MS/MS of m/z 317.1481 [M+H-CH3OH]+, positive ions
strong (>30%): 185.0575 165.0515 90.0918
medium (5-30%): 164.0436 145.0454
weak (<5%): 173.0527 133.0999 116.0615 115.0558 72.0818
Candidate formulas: C8H26Cl2N10O (+0.7 ppm), C14H28F3O4P (-2.0 ppm), C18H24N2O5 (-4.3 ppm), C14H23ClF2N6 (+8.5 ppm), C22H21FN2O (+9.3 ppm); 56 CHNOPSFCl formulas within 10 ppm. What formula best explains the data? C18H24N2O5. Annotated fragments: 165.0515 C9H9O3+, 164.0436 C9H8O3+. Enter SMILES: COc1ccc(OC)c(CC(=O)N2CCC(CN3CCOC3=O)C2)c1. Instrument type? Bruker timsTOF Pro 2. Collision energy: 40 eV. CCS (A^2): 163.6.
